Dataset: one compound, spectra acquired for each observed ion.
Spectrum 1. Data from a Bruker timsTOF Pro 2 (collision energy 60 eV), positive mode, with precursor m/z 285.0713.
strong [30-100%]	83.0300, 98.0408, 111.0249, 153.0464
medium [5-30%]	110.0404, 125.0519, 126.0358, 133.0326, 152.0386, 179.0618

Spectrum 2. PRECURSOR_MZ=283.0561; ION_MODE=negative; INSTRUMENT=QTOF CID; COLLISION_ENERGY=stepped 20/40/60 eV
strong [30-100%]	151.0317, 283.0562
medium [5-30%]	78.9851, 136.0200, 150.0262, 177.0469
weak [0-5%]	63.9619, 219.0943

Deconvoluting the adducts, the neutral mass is 284.0640 from 285.0713 as [M+H]+, 284.0634 from 283.0561 as [M-H]-.
Formula	C12H13FN2O3S
Fragments	from the [M+H]+ precursor, 179.0618 C9H8FN2O+, 153.0464 C7H6FN2O+, 133.0326 C5H9O2S+, 125.0519 C6H6FN2+, 110.0404 C6H5FN+
Smiles	CC1CS(=O)(=O)CC1Nc1nc2ccc(F)cc2o1
